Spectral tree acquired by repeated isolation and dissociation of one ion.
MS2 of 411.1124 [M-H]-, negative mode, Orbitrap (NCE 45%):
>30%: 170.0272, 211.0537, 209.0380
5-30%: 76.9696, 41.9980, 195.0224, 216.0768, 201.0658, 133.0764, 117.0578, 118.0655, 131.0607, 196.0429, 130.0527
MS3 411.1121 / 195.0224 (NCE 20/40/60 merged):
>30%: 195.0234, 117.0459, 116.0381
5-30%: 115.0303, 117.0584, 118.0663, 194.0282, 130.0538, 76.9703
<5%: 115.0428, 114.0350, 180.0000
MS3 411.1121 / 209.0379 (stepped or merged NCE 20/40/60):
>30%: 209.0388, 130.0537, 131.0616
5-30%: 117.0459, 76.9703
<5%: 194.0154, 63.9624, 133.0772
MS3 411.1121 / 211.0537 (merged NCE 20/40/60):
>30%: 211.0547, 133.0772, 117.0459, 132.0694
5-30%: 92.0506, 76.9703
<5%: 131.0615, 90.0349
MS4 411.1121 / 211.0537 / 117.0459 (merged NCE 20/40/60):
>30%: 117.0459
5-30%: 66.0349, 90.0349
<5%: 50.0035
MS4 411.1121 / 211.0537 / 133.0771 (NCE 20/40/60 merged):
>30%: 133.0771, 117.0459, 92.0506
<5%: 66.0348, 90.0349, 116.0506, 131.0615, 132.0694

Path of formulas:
C20H19N4O4S-, minus C12H12N2O2 gives C8H7N2O2S-
C20H19N4O4S-, minus C11H10N2O2 gives C9H9N2O2S-
C20H19N4O4S-, minus C11H8N2O2 gives C9H11N2O2S-, minus CH2O2S gives C8H9N2-
Formula	C20H20N4O4S
Name	N-(4-{N-[(5-methyl-3-phenyl-4-isoxazolyl)carbonyl]ethanehydrazonoyl}phenyl)methanesulfonamide
Smiles	CC(=NNC(=O)c1c(-c2ccccc2)noc1C)c1ccc(NS(C)(=O)=O)cc1
